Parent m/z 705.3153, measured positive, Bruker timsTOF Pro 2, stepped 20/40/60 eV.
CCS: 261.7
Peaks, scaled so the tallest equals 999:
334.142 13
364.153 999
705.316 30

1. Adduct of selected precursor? [2M+Na]+
2. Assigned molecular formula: C20H23NO4
3. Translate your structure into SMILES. COc1ccccc1CN(CCO)C(=O)C1OCCc2ccccc21
